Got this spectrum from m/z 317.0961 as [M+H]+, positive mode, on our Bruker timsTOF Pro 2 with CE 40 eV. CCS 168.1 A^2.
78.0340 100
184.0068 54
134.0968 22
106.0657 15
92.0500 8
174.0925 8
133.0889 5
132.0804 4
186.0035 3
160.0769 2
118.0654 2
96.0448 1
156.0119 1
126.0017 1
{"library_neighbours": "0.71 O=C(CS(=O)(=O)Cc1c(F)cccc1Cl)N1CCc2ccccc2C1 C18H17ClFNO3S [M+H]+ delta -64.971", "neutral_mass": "316.0882", "formula": "C16H16N2O3S", "fragments": "184.0068 C7H6NO3S+, 134.0968 C9H12N+, 106.0657 C7H8N+, 92.0500 C6H6N+, 78.0340 C5H4N+", "groups": "amide; sulfone; benzene ring; pyridine", "smiles": "O=C(CS(=O)(=O)c1ccccn1)N1CCCc2ccccc21"}
